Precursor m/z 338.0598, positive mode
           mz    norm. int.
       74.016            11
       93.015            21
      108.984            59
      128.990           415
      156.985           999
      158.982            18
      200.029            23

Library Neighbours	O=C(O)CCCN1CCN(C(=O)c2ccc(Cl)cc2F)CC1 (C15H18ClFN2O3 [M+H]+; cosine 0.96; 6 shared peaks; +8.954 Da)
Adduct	[M+H]+
Formula	C16H13ClFNO4
Precursor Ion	C16H14ClFNO4+
Smiles	O=C(NCCOc1ccc2c(c1)OCO2)c1ccc(F)cc1Cl
Instrument	Bruker timsTOF Pro 2
Collision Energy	60 eV
Ccs	251.3
